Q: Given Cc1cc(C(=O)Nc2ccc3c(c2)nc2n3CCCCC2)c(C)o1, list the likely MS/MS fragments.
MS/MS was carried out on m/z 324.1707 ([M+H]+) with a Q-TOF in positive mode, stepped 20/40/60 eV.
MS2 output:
81.034 : 24 C5H5O+
123.045 : 218 C7H7O2+
145.064 : 22
146.072 : 38 C8H8N3+
148.065 : 37
158.072 : 21 C9H8N3+
172.051 : 35 C9H6N3O+
173.059 : 101
186.067 : 31 C10H8N3O+
201.126 : 45
202.134 : 31 C12H16N3+
203.118 : 40
228.114 : 193 C13H14N3O+
269.117 : 39 C15H15N3O2+
324.171 : 999 C19H22N3O2+
